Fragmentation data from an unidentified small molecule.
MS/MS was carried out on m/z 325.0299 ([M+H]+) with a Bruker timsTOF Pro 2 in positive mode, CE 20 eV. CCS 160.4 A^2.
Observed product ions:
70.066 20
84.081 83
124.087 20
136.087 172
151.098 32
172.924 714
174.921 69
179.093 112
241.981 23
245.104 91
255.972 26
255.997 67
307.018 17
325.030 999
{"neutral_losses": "BrH (hydrogen bromide) to 245.104", "formula": "C12H13BrN4O2", "smiles": "O=C(c1ccoc1Br)N1CCCCC1c1nc[nH]n1"}
